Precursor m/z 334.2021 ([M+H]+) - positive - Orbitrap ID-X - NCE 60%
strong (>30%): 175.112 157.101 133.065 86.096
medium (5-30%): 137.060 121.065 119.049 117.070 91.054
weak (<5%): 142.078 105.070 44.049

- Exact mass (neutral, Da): 333.1940
- Which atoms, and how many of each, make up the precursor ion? C19H28NO4+
- Top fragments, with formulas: 175.112 C12H15O+, 133.065 C9H9O+, 86.096 C5H12N+
- m/z 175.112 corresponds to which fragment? C12H15O+
- Mass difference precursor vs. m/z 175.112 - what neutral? C7H13NO3
- Hallmark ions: 91.054 = benzyl/tropylium; 86.096 = leucine/isoleucine immonium
- Determine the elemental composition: C19H27NO4
- Equivalents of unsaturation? 7
- Compound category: Organic acids and derivatives > Carboxylic acids and derivatives
- Groups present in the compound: carboxylic acid, amide, benzene ring
- Canonical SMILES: CC(C)CC(NC(=O)Cc1ccc2c(c1)CCC(C)(C)O2)C(=O)O
